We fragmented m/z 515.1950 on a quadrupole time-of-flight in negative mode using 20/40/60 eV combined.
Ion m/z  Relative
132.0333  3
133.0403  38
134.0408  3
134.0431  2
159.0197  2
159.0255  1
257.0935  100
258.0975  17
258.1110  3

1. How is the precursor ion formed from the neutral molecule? [2M-H]-
2. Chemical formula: C14H14N2O3
3. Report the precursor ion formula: C28H27N4O6-
4. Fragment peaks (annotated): 257.0935 C14H13N2O3-, 133.0403 C7H5N2O-, 132.0333 C7H4N2O-
5. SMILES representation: C1CC2CC(C(=O)Nc3cc(C#N)ccc3O)C1O2
